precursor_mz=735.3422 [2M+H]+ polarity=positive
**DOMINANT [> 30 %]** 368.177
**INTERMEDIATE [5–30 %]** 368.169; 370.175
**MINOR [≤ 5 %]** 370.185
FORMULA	C16H25N5O3S
PRECURSOR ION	C32H51N10O6S2+
INSTRUMENT	Bruker timsTOF Pro 2
COLLISION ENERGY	20 eV
CCS	252.2
